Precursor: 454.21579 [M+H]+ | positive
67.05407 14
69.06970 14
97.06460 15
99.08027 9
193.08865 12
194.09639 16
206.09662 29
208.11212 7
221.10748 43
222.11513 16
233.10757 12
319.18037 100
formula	C25H31N3O3S
groups	sulfone; tertiary amine; aniline nitrogen; benzene ring; indole
smiles	O=S1(=O)CCN(Cc2cc(NCC3CCOCC3)c3[nH]c(-c4ccccc4)cc3c2)CC1
instrument	Orbitrap ID-X, MSn scans merged into one pseudo-MS2
collision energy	NCE 20/30/40/60 merged
